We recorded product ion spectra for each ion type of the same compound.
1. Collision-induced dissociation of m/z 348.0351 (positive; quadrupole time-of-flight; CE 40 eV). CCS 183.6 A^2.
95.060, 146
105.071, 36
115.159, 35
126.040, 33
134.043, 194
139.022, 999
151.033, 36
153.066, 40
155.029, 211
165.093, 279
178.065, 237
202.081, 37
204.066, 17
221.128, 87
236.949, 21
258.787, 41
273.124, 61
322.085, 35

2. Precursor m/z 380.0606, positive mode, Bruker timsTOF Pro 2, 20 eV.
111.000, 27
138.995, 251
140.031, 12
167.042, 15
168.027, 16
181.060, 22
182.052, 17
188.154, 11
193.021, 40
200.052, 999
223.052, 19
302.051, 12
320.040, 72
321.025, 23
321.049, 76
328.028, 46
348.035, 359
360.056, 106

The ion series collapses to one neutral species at 379.0540 from 348.0351 as [M+H-CH3OH]+, 379.0533 from 380.0606 as [M+H]+.
FORMULA: C17H12ClF2N3O3
FRAGMENTS: from the [M+H]+ precursor, 360.056 C17H12ClFN3O3+; 348.035 C16H9ClF2N3O2+; 328.028 C16H8ClFN3O2+; 320.040 C15H9ClF2N3O+; 200.052 C9H8F2NO2+
SMILES: COC(=O)c1cc(NCc2noc(-c3cccc(Cl)c3)n2)c(F)cc1F
